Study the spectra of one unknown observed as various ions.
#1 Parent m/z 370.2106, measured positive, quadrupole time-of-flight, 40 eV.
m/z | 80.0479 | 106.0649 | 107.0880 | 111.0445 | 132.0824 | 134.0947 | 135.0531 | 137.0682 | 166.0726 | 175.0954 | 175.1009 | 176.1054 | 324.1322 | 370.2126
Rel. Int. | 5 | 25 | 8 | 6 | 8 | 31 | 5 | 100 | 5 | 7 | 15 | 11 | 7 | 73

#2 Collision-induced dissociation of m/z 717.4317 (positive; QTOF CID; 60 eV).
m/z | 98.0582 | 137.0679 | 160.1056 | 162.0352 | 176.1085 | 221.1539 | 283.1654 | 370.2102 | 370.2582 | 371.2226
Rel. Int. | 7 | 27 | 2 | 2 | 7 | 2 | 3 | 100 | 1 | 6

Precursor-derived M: 347.2214 from 370.2106 as [M+Na]+; 347.2212 from 717.4317 as [2M+Na]+.
1. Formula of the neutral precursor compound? C19H29N3O3
2. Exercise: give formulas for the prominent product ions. from the [2M+Na]+ precursor, 370.2102 C19H29N3NaO3+; 176.1085 C11H14NO+; 137.0679 C5H10N2NaO+
3. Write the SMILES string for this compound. NC(=O)C1CCN(C(=O)NC(C)CCc2ccc(OC(C)C)cc2)C1
4. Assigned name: N1-{4-[4-(propan-2-yloxy)phenyl]butan-2-yl}pyrrolidine-1,3-dicarboxamide
